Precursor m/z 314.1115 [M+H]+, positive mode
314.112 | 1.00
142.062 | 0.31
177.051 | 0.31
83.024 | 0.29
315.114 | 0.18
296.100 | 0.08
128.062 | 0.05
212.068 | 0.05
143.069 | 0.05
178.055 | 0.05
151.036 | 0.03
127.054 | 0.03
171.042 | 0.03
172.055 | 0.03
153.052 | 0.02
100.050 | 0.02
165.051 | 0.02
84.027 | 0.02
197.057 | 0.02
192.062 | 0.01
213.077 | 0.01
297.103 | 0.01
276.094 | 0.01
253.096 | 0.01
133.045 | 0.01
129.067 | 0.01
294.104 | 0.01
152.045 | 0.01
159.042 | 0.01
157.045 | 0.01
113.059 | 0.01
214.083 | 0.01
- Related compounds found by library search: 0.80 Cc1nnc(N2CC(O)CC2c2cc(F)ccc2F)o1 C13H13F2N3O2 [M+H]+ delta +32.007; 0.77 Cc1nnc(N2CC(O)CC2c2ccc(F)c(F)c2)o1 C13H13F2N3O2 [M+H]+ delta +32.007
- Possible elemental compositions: C9H20FN5O2S2 (-0.1 ppm), C7H14F3N9S (-0.9 ppm), C14H14F3N3O2 (+1.3 ppm), C11H18ClF6N (+3.3 ppm); 46 CHNOPSFCl formulas within 10 ppm
- Suggest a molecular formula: C14H14F3N3O2
- SMILES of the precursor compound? FC(F)(F)c1cccc(C2CC(O)CN2c2nnc(C)o2)c1
- Which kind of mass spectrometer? Bruker timsTOF Pro 2
- Which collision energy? 20/40/60 eV combined
- CCS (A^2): 166.6
